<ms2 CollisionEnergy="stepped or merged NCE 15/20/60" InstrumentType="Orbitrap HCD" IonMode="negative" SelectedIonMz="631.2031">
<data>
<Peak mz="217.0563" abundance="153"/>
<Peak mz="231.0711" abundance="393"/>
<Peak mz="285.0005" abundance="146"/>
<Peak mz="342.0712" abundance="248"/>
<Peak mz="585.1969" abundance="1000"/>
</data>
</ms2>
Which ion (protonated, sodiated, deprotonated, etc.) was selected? [M+HCOO]-
Formulas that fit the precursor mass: C22H38N2O14S (+0.9 ppm), C34H35ClN2O3S (-1.4 ppm), C33H32F5O2P (-1.9 ppm), C31H33ClF6O2 (-4.1 ppm); 354 CHNOPSFCl formulas within 5 ppm
So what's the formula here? C34H35ClN2O3S
Contained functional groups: carboxylic acid; thioether; benzene ring; pyridine; indole; aryl chloride
Translate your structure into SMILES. CC(C)(C)Sc1c(CC(C)(C)C(=O)O)n(Cc2ccc(Cl)cc2)c2ccc(OCc3ccc4ccccc4n3)cc12
State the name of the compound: Quiflapon
